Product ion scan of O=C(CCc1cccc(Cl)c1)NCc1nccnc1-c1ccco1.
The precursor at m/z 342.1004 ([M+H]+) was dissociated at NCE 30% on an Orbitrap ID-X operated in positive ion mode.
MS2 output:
131.060 / 70 <C8H7N2+>
139.031 / 104 <C8H8Cl+>
159.055 / 999 <C9H7N2O+>
176.082 / 438 <C9H10N3O+>
342.100 / 25 <C18H17ClN3O2+>
